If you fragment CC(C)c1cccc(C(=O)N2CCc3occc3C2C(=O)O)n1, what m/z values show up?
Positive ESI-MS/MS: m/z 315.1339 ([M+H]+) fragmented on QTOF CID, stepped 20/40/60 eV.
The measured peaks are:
(77.0392, 266)
(91.0552, 183)
(93.0706, 464)
(105.0341, 123)
(120.0816, 999)
(122.0607, 143)
(148.0763, 208)
(151.0397, 589)
(165.1029, 384)
(177.1030, 579)
(269.1298, 269)
(315.1348, 784)
